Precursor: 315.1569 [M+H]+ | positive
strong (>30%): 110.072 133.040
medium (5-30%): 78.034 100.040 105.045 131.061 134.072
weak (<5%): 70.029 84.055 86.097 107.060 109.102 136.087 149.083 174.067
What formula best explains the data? C15H18N6O2. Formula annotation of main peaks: 134.072 C7H8N3+, 133.040 C7H5N2O+, 131.061 C8H7N2+, 110.072 C5H8N3+, 105.045 C6H5N2+, 100.040 C4H6NO2+, 78.034 C5H4N+. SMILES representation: COC1CC(c2nc(C)n[nH]2)N(C(=O)c2cc(C#N)cn2C)C1. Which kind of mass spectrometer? Bruker timsTOF Pro 2. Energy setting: 40 eV. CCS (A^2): 181.0.
